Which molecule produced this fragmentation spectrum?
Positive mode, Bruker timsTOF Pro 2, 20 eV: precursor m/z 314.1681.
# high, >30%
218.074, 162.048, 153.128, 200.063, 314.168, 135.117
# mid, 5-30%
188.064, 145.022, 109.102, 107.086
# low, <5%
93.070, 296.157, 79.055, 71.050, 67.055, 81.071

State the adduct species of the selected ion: [M+H]+
Exact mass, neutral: 313.1602
Calculated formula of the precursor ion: C15H22F2N3O2+
Fragment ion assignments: 218.074 C8H10F2N3O2+; 200.063 C8H8F2N3O+; 162.048 C5H6F2N3O+; 153.128 C10H17O+; 135.117 C10H15+
Which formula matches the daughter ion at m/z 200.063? C8H8F2N3O+
Which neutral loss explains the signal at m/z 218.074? C7H12
Which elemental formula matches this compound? C15H21F2N3O2
What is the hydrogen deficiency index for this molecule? 6
Does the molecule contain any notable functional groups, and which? amide; pyrazole
Tentative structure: O=C(NC1CCOC2(CCCCC2)C1)c1cc(C(F)F)[nH]n1
Identify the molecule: 5-(difluoromethyl)-N-{1-oxaspiro[5.5]undecan-4-yl}-1H-pyrazole-3-carboxamide
